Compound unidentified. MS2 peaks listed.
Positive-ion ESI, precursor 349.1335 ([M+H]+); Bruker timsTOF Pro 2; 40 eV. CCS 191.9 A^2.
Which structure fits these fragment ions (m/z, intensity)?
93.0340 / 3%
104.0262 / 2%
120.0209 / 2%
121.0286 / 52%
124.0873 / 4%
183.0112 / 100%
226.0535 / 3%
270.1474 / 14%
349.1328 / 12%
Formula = C16H20N4O3S
Smiles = CC(C)c1nnc2n1CCN(C(=O)c1ccc(S(C)(=O)=O)cc1)C2
Name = 7-(4-methanesulfonylbenzoyl)-3-(propan-2-yl)-5H,6H,7H,8H-[1,2,4]triazolo[4,3-a]pyrazine
